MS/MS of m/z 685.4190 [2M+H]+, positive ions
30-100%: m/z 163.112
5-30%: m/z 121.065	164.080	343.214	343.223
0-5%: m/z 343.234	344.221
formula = C19H26N4O2
fragments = 343.214 C19H27N4O2+; 164.080 C8H10N3O+; 163.112 C11H15O+; 121.065 C8H9O+
rdbe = 9
smiles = CCCOc1cc(C)ccc1CNC(=O)NC1CCc2[nH]ncc2C1
name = 1-[(4-methyl-2-propoxyphenyl)methyl]-3-(4,5,6,7-tetrahydro-1H-indazol-5-yl)urea
instrument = Bruker timsTOF Pro 2
collision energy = 40 eV
ccs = 267.3
